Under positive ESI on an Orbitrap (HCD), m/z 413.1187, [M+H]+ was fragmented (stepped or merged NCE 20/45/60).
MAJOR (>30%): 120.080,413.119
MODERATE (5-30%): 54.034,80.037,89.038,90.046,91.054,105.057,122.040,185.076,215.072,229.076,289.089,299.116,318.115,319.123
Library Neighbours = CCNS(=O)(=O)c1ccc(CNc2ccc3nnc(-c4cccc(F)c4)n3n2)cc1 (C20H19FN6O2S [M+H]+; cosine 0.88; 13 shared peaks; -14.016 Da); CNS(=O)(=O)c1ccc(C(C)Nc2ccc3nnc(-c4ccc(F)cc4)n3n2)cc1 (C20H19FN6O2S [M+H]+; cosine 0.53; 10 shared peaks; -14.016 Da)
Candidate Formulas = C17H19F2N4O4P (+0.5 ppm), C19H17FN6O2S (-0.8 ppm), C14H27ClF2O7S (-4.8 ppm); 115 CHNOPSFCl formulas within 5 ppm
Formula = C19H17FN6O2S
Smiles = c1(F)ccccc1-c1nnc2ccc(NCc3ccc(S(=O)(=O)NC)cc3)nn12
